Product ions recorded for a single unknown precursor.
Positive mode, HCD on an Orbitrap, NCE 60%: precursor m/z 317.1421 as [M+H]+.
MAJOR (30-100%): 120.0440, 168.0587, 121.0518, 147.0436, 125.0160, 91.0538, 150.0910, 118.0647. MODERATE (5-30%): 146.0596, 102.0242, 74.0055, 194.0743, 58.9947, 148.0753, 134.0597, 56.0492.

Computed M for [M+H]+: 317.1421 - 1.0073 = 316.1348
Q: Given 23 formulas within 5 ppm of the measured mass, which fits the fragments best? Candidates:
C13H18F2N4O3 +0.4 ppm, 82%
C14H22FN2O3P -1.2 ppm, 74%
C17H21N2O2P +2.4 ppm, 67%
C16H20N4OS -3.0 ppm, 92%
The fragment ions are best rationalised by C16H20N4OS (delta -3.0 ppm, RDBE 9).
Formulas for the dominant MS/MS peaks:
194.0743 C9H12N3S+, loss of C7H9NO
168.0587 C7H10N3S+, loss of C9H11NO
150.0910 C9H12NO+, loss of C7H9N3S
148.0753 C9H10NO+, loss of C7H11N3S
146.0596 C9H8NO+, loss of C7H13N3S
125.0160 C5H5N2S+, loss of C11H16N2O
120.0440 C7H6NO+, loss of C9H15N3S
118.0647 C8H8N+, loss of C8H13N3OS
91.0538 C7H7+, loss of C9H14N4OS
Substructures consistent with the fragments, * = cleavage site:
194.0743 *CCN(CC*)c1nnc(C2CC2)s1
125.0160 *c1nnc(C2CC2)s1
120.0440 *N(*)c1ccccc1OC
This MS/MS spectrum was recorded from COc1ccccc1N1CCN(c2nnc(C3CC3)s2)CC1, which has the formula C16H20N4OS.
